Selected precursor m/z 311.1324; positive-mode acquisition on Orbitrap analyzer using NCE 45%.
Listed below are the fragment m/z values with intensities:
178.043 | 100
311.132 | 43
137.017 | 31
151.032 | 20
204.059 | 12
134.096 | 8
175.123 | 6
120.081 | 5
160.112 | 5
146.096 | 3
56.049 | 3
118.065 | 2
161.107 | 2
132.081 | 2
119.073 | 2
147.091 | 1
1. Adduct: [M+H]+
2. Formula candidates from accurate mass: C17H18N4S (-0.3 ppm), C18H24Cl2 (-1.2 ppm), C12H22O9 (-4.1 ppm); 20 CHNOPSFCl formulas within 5 ppm
3. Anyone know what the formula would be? C17H18N4S
4. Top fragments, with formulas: 204.059 C10H10N3S+; 178.043 C8H8N3S+; 175.123 C11H15N2+; 160.112 C11H14N+; 146.096 C10H12N+; 137.017 C6H5N2S+; 134.096 C9H12N+; 120.081 C8H10N+
5. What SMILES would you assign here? Cc1cccc(N2CCN(c3ncnc4ccsc34)CC2)c1
